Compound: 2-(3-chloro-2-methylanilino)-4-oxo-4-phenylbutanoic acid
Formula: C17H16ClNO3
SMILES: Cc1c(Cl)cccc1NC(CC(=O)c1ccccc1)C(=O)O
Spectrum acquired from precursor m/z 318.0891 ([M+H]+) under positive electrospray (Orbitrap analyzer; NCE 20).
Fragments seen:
m/z 91.0541;5, 152.0261;22, 198.0315;100
